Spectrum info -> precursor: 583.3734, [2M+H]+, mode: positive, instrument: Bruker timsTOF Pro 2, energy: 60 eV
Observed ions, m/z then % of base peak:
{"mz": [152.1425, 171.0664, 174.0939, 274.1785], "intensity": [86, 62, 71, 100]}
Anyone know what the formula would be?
C17H25NO3
Structural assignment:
Cc1coc(C)c1C(=O)N1CCCC1C1CCCCC1O
